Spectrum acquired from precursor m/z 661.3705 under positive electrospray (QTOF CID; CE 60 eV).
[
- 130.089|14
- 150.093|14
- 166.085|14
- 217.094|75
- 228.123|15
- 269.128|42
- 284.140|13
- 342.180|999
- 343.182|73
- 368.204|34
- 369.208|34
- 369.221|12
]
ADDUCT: [2M+Na]+
FORMULA: C17H25N3O3
PRECURSOR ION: C34H50N6NaO6+
FRAGMENTS: 342.180 C17H25N3NaO3+, 217.094 C10H14N2NaO2+
SMILES: C1CCC(NC(=O)N2CCN(C(=O)c3coc(C)c3)CC2)CC1
